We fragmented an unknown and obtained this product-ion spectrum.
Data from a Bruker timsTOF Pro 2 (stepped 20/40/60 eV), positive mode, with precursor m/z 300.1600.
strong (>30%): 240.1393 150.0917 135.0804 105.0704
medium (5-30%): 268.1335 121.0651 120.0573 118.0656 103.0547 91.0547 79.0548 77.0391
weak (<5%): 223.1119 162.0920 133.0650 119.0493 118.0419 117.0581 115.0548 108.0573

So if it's [M+H]+, the molecule itself is 300.1600 - 1.0073 = 299.1527 Da.
At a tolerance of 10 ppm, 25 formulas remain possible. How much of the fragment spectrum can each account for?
C18H21NO3 +1.9 ppm, 100%
C13H22ClN5O +4.8 ppm, 100%
C12H22N5O2P +5.4 ppm, 100%
C11H18FN7O2 +7.1 ppm, 100%
Rather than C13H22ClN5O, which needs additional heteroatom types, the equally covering C18H21NO3 is selected (+1.9 ppm, RDBE 9).
Reading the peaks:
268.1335 C17H18NO2+, loss of methanol (CH4O)
240.1393 C16H18NO+, loss of C2H4O2
150.0917 C9H12NO+, loss of C9H10O2
135.0804 C9H11O+, loss of C9H11NO2
105.0704 C8H9+, loss of C10H13NO3
103.0547 C8H7+, loss of C10H15NO3
91.0547 C7H7+, loss of C11H15NO3; benzyl/tropylium
79.0548 C6H7+, loss of C12H15NO3
77.0391 C6H5+, loss of C12H17NO3; phenyl
Suggested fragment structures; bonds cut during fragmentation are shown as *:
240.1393 *c1ccccc1CCNC(=O)C(*)c1ccccc1
150.0917 *NCCc1ccccc1OC
135.0804 *CCc1ccccc1OC
105.0704 *CCc1ccccc1*
Our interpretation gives 2-methoxy-N-[2-(2-methoxyphenyl)ethyl]-2-phenylacetamide (C18H21NO3): COc1ccccc1CCNC(=O)C(OC)c1ccccc1
